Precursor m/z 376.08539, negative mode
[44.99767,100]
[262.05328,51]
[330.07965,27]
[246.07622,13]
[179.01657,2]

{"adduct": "[M+HCOO]-", "formula": "C17H17NO4S", "fragments": "330.07965 C17H16NO4S-; 262.05328 C13H12NO3S-; 246.07622 C13H12NO4-", "groups": "amide; alcohol; furan; thiophene", "smiles": "c1(C(=O)NCC(O)(c2ccsc2)c2ccco2)cc(C)oc1C", "instrument": "Orbitrap ID-X", "collision_energy": "20% (normalized)"}
